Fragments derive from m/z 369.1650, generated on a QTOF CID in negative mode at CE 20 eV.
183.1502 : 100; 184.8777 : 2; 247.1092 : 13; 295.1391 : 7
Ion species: [M-H]-. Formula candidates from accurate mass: C18H27FN2O3S (-1.0 ppm), C21H26N2O2S (+2.1 ppm), C20H25F3O3 (-8.9 ppm); 76 CHNOPSFCl formulas within 10 ppm. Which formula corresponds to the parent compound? C18H27FN2O3S. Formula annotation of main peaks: 183.1502 C10H19N2O-. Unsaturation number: 6. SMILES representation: CC(C)C(=O)NCC1CCCN(S(=O)(=O)Cc2ccc(C)cc2F)C1.
